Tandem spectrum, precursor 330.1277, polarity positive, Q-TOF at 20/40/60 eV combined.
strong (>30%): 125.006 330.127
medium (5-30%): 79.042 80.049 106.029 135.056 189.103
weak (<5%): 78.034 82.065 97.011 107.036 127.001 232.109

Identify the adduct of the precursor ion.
[M+H]+
Formula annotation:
C17H19N3O2S
Which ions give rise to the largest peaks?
189.103 C11H13N2O+, 135.056 C7H7N2O+, 125.006 C6H5OS+, 106.029 C6H4NO+, 97.011 C5H5S+, 80.049 C5H6N+, 79.042 C5H5N+, 78.034 C5H4N+
Propose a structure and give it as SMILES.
Cc1ccc(C(=O)NC2CCN(C(=O)c3ccncc3)CC2)s1
